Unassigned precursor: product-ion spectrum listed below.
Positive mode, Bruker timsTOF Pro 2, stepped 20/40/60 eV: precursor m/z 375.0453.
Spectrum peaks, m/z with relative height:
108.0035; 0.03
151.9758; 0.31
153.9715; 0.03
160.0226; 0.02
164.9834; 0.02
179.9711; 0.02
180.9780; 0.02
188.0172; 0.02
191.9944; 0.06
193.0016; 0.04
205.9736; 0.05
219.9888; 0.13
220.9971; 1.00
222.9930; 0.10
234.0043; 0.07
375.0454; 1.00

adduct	[M+H]+
formula	C15H13F3N2O2S2
smiles	Cc1nc2c(cc(OCC(=O)N(C)CC(F)(F)F)c3ccsc32)s1
